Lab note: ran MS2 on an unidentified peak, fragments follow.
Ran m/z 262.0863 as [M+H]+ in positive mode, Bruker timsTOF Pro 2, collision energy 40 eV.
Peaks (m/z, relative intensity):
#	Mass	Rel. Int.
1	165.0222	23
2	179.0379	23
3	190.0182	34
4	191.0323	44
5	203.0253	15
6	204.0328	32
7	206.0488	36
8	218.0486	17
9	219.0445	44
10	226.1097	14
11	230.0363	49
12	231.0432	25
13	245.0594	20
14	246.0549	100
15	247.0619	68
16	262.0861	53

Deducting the [M+H]+ adduct from the precursor gives 262.0863 - 1.0073 = 261.0790 Da.
Candidates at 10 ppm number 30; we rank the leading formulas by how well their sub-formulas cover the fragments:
C12H12ClN5 +3.4 ppm, 92%
C7H9F2N7O2 +1.7 ppm, 89%
C9H15N3O4S +2.7 ppm, 89%
C7H17F2N3OS2 +3.5 ppm, 89%
C10H8FN7O +6.1 ppm, 89%
m/z 226.1097 is explained by C12H12ClN5 as C12H12N5+; no subformula of C7H9F2N7O2 matches it.
C12H12ClN5 was retained as the molecular formula: +3.4 ppm, RDBE 9, best fragment agreement.
Identify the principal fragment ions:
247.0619 C11H10ClN5+, loss of a methyl radical (CH3)
246.0549 C11H9ClN5+, loss of CH4
245.0594 C12H10ClN4+, loss of ammonia (H3N)
231.0432 C11H8ClN4+, loss of CH5N
230.0363 C11H7ClN4+, loss of CH6N
226.1097 C12H12N5+, loss of hydrogen chloride (ClH)
165.0222 C8H6ClN2+, loss of C4H7N3
These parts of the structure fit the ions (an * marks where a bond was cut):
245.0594 *c1c(-c2nc3cccc(Cl)c3n2C)cnn1C
226.1097 *c1cccc2nc(-c3cnn(C)c3N)n(C)c12
165.0222 *c1nc2cccc(Cl)c2n1C
The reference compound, Cn1ncc(-c2nc3cccc(Cl)c3n2C)c1N, has the formula C12H12ClN5.
